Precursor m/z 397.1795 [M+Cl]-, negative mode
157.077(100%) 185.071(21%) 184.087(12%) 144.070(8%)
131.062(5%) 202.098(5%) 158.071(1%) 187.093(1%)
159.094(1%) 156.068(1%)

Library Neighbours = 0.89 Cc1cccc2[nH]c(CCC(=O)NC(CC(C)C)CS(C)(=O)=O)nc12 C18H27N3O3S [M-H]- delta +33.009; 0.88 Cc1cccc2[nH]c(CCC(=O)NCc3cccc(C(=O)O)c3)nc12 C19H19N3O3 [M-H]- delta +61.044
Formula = C22H26N4O
Rdbe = 12
Name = N-[(1-methyl-1,2,3,4-tetrahydroquinolin-4-yl)methyl]-3-(4-methyl-1H-1,3-benzodiazol-2-yl)propanamide
Smiles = [nH]1c(CCC(=O)NCC2CCN(C)c3ccccc32)nc2c(C)cccc12
Instrument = Bruker timsTOF Pro 2
Collision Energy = 60 eV
Ccs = 199.5
